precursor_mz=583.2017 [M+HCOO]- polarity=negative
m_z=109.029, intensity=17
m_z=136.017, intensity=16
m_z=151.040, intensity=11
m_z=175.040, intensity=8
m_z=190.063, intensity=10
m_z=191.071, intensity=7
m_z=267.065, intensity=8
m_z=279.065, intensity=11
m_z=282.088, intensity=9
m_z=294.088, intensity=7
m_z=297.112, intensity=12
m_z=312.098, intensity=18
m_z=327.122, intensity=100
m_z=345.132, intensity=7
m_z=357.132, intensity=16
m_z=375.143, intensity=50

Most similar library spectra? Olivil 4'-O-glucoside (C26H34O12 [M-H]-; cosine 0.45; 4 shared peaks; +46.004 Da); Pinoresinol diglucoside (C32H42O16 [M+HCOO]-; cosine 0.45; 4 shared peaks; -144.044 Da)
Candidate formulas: C31H27F5N2O (-1.6 ppm), C26H34O12 (-2.8 ppm), C31H27FN4O4 (+3.5 ppm); 234 CHNOPSFCl formulas within 5 ppm
MolecularFormula: C26H34O12
For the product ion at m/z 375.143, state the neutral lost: C7H12O7
Chemical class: Lignan glycosides
Structure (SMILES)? COc1cc(C(O)C2COC(c3ccc(OC4OC(CO)C(O)C(O)C4O)c(OC)c3)C2CO)ccc1O
State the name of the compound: challenge-125
MS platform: Orbitrap ID-X, MSn scans merged into one pseudo-MS2
Collision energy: merged NCE 15/20/40/60
